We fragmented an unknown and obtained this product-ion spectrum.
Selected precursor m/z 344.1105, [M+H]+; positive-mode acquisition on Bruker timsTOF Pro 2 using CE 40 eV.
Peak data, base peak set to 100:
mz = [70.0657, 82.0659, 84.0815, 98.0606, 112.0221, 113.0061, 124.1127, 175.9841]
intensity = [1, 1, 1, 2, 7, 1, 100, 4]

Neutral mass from [M+H]+: 344.1105 - 1.0073 = 343.1032 Da.
10 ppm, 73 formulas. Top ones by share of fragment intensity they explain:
C10H18FN3O9 +1.5 ppm, 100%
C14H21N3O3S2 +2.3 ppm, 100%
C9H13F4N7O3 +4.7 ppm, 100%
C13H17N3O8 +4.8 ppm, 100%
Fragment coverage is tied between C14H21N3O3S2 and C13H17N3O8; the assignment is C14H21N3O3S2 (+2.3 ppm, RDBE 6).
Formulas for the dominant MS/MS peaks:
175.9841 C5H6NO2S2+, loss of C9H16N2O
124.1127 C8H14N+, loss of C6H8N2O3S2
112.0221 C5H6NS+, loss of C9H16N2O3S
Likely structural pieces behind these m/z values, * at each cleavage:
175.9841 *Cc1ccc(S(N)(=O)=O)s1
124.1127 *C(C1CC1)N1CCCC1
112.0221 *NCc1ccc(*)s1
Our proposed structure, NS(=O)(=O)c1ccc(CNC(=O)C(C2CC2)N2CCCC2)s1, matches the formula C14H21N3O3S2.
